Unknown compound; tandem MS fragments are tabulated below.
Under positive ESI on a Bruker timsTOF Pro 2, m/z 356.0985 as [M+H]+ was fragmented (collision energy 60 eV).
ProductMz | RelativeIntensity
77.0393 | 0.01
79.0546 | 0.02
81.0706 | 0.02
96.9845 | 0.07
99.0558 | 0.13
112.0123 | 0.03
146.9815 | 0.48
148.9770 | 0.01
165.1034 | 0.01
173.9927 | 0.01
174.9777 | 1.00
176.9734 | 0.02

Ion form [M+H]+; neutral M computed as 356.0985 - 1.0073 = 355.0912.
Entry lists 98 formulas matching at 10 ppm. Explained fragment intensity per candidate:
C11H14ClN9O3 +1.2 ppm, 100%
C10H14N9O4P +1.7 ppm, 100%
C16H16ClF2N3O2 +3.7 ppm, 100%
C16H16ClF2N3O2 and C11H14ClN9O3 tie on the fragments. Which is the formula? C16H16ClF2N3O2 (+3.7 ppm, RDBE 9).
Fragment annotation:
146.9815 C6H2ClF2+, loss of C10H15N3O2
99.0558 C4H7N2O+, loss of C12H10ClF2NO
Taken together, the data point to Cc1nnc(CC2CCC(NC(=O)c3c(F)ccc(F)c3Cl)C2)o1 (C16H16ClF2N3O2).
